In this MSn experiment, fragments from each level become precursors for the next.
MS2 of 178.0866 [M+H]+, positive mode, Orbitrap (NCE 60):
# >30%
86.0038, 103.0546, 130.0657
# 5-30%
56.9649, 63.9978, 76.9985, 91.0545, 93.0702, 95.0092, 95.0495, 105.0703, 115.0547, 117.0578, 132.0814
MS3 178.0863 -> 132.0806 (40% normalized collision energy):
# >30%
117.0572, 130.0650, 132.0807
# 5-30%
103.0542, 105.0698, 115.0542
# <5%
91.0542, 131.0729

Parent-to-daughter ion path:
C10H12NO2+ -(CH2O2)-> C9H10N+
What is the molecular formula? C10H11NO2. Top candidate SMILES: O=C(O)C1CNCc2ccccc21.
